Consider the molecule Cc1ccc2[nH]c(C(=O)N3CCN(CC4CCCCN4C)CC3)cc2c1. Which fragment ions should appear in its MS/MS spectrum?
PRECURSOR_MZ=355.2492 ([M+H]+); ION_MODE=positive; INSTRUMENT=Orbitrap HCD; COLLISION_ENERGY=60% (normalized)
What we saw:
112.1116 999 C7H14N+
58.0649 466 C3H8N+
70.0648 76 C4H8N+
84.0804 41 C5H10N+
44.0493 29 C2H6N+
81.0695 27 C6H9+
55.0540 26 C4H7+
